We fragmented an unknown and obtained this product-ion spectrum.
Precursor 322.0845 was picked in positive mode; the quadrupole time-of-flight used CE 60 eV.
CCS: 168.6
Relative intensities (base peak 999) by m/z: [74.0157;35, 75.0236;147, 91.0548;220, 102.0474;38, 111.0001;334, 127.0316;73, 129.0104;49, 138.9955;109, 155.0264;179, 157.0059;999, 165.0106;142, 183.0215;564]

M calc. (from [M+H]+): 322.0845 - 1.0073 = 321.0772 Da
Taking C16H16ClNO4 from the 74 candidates at 10 ppm (+1.4 ppm error, RDBE 9).
Top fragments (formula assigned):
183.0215 C9H8ClO2+, loss of C7H9NO2
157.0059 C7H6ClO2+, loss of C9H11NO2
155.0264 C8H8ClO+, loss of C8H9NO3
111.0001 C6H4Cl+, loss of C10H13NO4
91.0548 C7H7+, loss of C9H10ClNO4; benzyl/tropylium
Suggested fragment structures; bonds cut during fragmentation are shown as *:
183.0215 *Cc1cc2c(cc1Cl)OCCO2
It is 6-[(7-chloro-2,3-dihydro-1,4-benzodioxin-6-yl)methyl]-6-azaspiro[3.4]octane-5,7-dione, C16H16ClNO4; SMILES string O=C1CC2(CCC2)C(=O)N1Cc1cc2c(cc1Cl)OCCO2.
